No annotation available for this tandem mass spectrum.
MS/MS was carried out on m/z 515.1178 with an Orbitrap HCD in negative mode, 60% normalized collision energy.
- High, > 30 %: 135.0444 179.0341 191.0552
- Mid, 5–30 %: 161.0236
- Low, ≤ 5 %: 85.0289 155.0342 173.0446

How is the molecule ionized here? [M-H]-
Formula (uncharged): C25H24O12
What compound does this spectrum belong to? Dicaffeoylquinic acid
What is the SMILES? O=C(C=Cc1ccc(O)c(O)c1)OC1CC(O)(C(=O)O)CC(OC(=O)C=Cc2ccc(O)c(O)c2)C1O
Most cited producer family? Asteraceae
